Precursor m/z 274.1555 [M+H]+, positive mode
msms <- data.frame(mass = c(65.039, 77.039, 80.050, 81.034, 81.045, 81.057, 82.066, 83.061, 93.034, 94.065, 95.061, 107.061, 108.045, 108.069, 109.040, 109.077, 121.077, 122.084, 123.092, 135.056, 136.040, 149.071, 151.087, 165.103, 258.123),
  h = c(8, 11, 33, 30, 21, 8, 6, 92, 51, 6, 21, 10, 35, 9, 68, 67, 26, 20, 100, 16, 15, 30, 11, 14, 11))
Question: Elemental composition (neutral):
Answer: C15H19N3O2
Question: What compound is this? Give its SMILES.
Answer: Cn1nc(C(C)(C)C)cc1C(=O)Nc1cccc(O)c1
Question: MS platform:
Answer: Bruker timsTOF Pro 2
Question: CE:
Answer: 60 eV
Question: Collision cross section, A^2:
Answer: 173.5
